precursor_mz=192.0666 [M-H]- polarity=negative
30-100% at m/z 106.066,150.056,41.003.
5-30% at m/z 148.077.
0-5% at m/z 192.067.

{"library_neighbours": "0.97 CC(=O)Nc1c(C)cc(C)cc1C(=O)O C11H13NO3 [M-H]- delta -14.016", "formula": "C10H11NO3", "smiles": "CC(=O)N(C)c1ccccc1C(=O)O", "name": "2-[acetyl(methyl)amino]benzoic acid", "instrument": "Orbitrap ID-X", "collision_energy": "NCE 20"}
